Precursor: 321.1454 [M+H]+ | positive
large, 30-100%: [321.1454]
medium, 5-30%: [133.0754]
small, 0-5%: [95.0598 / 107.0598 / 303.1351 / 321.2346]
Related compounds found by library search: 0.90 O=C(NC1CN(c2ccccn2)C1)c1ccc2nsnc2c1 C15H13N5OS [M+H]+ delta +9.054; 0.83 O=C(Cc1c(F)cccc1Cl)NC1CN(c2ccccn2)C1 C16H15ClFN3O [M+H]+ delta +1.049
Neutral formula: C17H16N6O
Q: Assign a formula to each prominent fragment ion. 303.1351 C17H15N6+; 133.0754 C8H9N2+
Degree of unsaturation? 13
Putative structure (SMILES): O=C(NC1CN(c2ccccn2)C1)c1cnn(-c2ccccc2)n1
MS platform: Orbitrap ID-X
CE: NCE 20
